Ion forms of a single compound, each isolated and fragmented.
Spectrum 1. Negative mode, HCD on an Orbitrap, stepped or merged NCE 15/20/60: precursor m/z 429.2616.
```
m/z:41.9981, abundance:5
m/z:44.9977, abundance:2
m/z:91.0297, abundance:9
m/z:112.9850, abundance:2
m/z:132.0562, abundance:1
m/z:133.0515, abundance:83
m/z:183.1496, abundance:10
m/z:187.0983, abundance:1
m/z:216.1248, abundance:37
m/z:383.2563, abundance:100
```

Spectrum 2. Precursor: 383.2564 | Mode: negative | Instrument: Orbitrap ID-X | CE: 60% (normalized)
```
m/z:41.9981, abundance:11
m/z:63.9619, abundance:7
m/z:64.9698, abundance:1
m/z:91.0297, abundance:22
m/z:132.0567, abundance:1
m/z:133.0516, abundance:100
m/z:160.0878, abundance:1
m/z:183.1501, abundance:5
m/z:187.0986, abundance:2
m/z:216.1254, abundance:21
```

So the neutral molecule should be 384.2634 from 429.2616 as [M+HCOO]-; 384.2637 from 383.2564 as [M-H]-.
FORMULA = C21H32N6O
FRAGMENTS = from the [M+HCOO]- precursor, 383.2563 C21H31N6O-, 216.1248 C11H14N5-, 183.1496 C10H19N2O-, 133.0515 C6H5N4-, 41.9981 CNO-
SMILES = C1CCN(CC(C)C)CC1C(=O)NCC(Nc1ncnn2cccc12)C1CC1
